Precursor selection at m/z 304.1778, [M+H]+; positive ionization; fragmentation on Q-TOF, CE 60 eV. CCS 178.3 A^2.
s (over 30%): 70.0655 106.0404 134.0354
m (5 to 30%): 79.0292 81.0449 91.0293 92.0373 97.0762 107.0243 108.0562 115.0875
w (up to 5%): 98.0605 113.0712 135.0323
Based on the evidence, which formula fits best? C15H21N5O2. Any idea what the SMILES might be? CC(C)(C)n1cc(C#N)cc1NC(=O)NC1CCCNC1=O.
